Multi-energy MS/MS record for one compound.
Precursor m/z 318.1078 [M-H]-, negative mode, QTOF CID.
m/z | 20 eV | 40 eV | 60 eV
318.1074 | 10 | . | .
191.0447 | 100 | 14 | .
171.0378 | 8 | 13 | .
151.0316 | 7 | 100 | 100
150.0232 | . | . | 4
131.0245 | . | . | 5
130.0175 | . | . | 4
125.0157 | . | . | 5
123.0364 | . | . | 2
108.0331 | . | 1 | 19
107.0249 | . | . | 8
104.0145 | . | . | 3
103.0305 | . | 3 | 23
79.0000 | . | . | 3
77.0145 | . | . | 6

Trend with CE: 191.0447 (C7H6F3N2O-) dominant early, 151.0316 (C7H4FN2O-) dominant late.
Q: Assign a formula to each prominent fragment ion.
191.0447 C7H6F3N2O-; 171.0378 C7H5F2N2O-; 151.0316 C7H4FN2O-; 108.0331 C5H4N2O-; 103.0305 C6H3N2-
Which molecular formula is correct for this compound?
C13H16F3N3O3
Please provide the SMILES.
c1(NC(=O)NC2(C)CCOC2)ccnc(OCC(F)(F)F)c1
